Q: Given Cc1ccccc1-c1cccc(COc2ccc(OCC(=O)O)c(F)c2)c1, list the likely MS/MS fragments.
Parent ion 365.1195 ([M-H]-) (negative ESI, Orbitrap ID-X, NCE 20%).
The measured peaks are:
| m/z | rel. int. | ion |
|---|---|---|
| 123.008 | 319 |  |
| 126.012 | 999 | C6H3FO2- |
| 136.016 | 558 | C7H4O3- |
| 139.020 | 153 | C7H4FO2- |
| 163.003 | 254 | C8H3O4- |
| 164.011 | 425 | C8H4O4- |
| 317.117 | 302 | C21H17O3- |
| 345.112 | 252 | C22H17O4- |
